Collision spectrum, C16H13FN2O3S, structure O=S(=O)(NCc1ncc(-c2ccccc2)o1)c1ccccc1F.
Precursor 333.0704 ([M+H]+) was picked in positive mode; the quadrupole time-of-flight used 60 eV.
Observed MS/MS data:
[77.039,22] C6H5+
[95.029,2] C6H4F+
[103.055,100]
[105.034,19]
